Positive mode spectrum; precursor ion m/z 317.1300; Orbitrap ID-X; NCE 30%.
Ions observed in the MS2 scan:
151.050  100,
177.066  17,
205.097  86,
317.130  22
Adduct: [M+H]+
Formula: C17H17FN2O3
Precursor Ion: C17H18FN2O3+
Smiles: O=C(O)c1ccc(N2CCC(Oc3ccc(F)cc3)CC2)nc1
